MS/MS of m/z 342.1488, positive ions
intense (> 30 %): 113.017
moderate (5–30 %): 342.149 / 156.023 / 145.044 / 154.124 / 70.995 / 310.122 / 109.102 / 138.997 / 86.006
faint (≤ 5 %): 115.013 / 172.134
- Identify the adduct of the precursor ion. [M+H]+
- Exact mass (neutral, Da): 341.1409
- Provide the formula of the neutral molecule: C15H23N3O4S
- Deduce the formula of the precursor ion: C15H24N3O4S+
- What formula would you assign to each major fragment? 156.023 C5H6N3OS+; 145.044 C5H9N2OS+; 113.017 C4H5N2S+
- Structure, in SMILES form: s1cc(COC)nc1NC(=O)NC(C)C1CC(C(=O)O)C1(C)C
- Which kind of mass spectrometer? Bruker timsTOF Pro 2
- CE: 20/40/60 eV combined
- Collision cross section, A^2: 181.6
